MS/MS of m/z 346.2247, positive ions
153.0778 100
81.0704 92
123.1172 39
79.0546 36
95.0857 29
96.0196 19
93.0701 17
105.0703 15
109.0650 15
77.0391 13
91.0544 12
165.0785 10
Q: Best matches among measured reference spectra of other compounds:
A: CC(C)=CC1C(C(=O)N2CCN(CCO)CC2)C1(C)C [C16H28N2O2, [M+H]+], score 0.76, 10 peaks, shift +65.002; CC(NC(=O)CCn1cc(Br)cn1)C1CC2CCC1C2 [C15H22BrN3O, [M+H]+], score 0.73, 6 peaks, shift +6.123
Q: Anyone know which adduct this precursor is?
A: [M+H]+
Q: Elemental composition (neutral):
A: C18H27N5O2
Q: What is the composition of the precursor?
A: C18H28N5O2+
Q: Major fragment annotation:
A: 153.0778 C6H9N4O+, 123.1172 C9H15+, 105.0703 C8H9+, 96.0196 C3H2N3O+, 95.0857 C7H11+, 93.0701 C7H9+, 81.0704 C6H9+, 79.0546 C6H7+
Q: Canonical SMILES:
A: C1(C)(C)C(C=C(C)C)C1C(=O)N(C)Cc1nnc2n1CCN(C)C2=O
Q: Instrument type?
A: Bruker timsTOF Pro 2
Q: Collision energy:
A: 60 eV
Q: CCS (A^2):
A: 190.9
